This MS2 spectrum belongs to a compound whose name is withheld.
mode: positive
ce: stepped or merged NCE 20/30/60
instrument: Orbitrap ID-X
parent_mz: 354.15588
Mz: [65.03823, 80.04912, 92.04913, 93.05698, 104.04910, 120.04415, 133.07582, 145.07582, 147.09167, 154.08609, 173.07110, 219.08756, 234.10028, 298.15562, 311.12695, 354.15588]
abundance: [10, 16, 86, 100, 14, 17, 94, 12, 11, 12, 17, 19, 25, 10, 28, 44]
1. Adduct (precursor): [M+H]+
2. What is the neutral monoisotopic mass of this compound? 353.1488
3. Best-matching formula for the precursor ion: C18H20N5O3+
4. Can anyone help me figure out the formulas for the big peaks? 219.08756 C10H11N4O2+; 154.08609 C8H12NO2+; 120.04415 C7H6NO+; 104.04910 C7H6N+; 93.05698 C6H7N+; 92.04913 C6H6N+; 80.04912 C5H6N+
5. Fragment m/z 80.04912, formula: C5H6N+
6. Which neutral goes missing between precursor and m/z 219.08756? C8H9NO
7. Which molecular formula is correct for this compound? C18H19N5O3
8. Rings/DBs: 12
9. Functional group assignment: amide, methoxy, benzene ring, pyridine
10. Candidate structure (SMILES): COc1cc(NC(=O)c2nnn(Cc3ccncc3)c2C)cc(OC)c1
